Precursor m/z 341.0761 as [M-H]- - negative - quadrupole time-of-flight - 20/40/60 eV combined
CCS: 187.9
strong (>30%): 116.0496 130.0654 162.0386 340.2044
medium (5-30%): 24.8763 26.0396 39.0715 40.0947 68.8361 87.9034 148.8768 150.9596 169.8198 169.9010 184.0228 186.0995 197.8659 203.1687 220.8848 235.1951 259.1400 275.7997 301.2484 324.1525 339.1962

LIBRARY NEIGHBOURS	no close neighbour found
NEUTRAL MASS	342.0838
FORMULA	C18H15FN2O2S
PRECURSOR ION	C18H14FN2O2S-
SMILES	O=C(Cn1cc(-c2ccccc2)sc1=O)NCc1ccccc1F
NAME	N-[(2-fluorophenyl)methyl]-2-(2-oxo-5-phenyl-2,3-dihydro-1,3-thiazol-3-yl)acetamide
